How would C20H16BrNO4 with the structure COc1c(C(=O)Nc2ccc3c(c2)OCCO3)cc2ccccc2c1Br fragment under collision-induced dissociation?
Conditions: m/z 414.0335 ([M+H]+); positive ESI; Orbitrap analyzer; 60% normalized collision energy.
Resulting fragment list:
intense: 128.062 [C10H8+]; 156.057 [C11H8O+]; 262.970 [C12H8BrO2+]; 265.957
moderate: 155.049 [C11H7O+]; 169.028; 219.952 [C10H5BrO+]; 232.971; 247.947 [C11H5BrO2+]
faint: 126.046 [C10H6+]; 151.062 [C8H9NO2+]; 248.954 [C11H6BrO2+]
